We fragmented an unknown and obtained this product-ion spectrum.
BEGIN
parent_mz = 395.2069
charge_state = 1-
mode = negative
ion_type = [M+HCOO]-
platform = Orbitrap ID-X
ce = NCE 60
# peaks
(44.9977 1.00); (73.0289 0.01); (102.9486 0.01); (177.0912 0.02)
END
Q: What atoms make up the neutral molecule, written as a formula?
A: C20H30O5
Q: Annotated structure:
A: C=C1C(=O)C23C(O)CC4C(C)(C)CCC(O)C4(CO)C2CCC1C3O
Q: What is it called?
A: kamebakaurin
